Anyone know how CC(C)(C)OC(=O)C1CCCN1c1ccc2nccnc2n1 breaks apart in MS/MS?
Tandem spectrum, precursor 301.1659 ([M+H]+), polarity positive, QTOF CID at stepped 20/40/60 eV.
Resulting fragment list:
**DOMINANT (over 30%)** 199.0984 245.1016
**INTERMEDIATE (5 to 30%)** 130.0429 139.0168 172.0861 182.0706 200.1071 246.1122
**MINOR (up to 5%)** 202.1204 227.0882 301.1634
CCS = 169.4
